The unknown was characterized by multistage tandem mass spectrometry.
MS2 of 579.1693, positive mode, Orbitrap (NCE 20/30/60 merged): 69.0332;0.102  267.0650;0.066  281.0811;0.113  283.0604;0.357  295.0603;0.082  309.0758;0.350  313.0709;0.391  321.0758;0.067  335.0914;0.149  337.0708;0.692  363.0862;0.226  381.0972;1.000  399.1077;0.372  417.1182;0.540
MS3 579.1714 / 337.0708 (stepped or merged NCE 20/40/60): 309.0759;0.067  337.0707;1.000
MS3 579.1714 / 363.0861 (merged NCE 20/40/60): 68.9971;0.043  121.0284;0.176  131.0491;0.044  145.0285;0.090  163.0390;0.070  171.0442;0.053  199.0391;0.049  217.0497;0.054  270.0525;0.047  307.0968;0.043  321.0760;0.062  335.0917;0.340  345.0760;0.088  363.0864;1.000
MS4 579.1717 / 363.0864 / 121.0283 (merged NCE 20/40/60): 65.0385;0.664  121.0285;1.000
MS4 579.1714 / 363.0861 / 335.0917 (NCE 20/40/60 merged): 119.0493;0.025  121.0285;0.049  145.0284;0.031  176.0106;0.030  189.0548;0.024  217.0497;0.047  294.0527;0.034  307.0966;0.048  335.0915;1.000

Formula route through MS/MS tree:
C27H31O14+, minus C8H18O8 gives C19H13O6+
C27H31O14+, minus C6H16O8 gives C21H15O6+, minus CO gives C20H15O5+
Question: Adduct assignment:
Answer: [M+H]+
Question: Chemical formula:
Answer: C27H30O14
Question: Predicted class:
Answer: Flavonoid glycosides
Question: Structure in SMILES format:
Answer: CC1OC(Oc2cc(O)c3c(=O)cc(-c4ccc(O)cc4)oc3c2C2OC(CO)C(O)C(O)C2O)C(O)C(O)C1O
